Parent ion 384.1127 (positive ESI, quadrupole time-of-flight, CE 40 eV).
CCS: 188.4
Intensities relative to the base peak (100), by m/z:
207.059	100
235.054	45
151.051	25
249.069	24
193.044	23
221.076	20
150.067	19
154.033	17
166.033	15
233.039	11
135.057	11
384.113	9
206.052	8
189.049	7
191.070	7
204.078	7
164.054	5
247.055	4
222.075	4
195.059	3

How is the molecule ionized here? [M+H]+. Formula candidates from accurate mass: C18H17N5O3S (+0.6 ppm), C12H24F3NO5S2 (+1.6 ppm), C18H14FN5O4 (+6.4 ppm), C9H24F2N5O3PS2 (+7.3 ppm), C12H15FN9O3P (+9.1 ppm); 140 CHNOPSFCl formulas within 10 ppm. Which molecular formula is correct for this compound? C18H17N5O3S. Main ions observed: 207.059 C10H11N2OS+; 193.044 C9H9N2OS+; 150.067 C7H8N3O+. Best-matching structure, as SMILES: COc1cc(-c2noc(CCc3nc(=O)c4c(C)c(C)sc4[nH]3)n2)ccn1. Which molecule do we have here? 2-{2-[3-(2-methoxypyridin-4-yl)-1,2,4-oxadiazol-5-yl]ethyl}-5,6-dimethyl-1H,4H-thieno[2,3-d]pyrimidin-4-one.
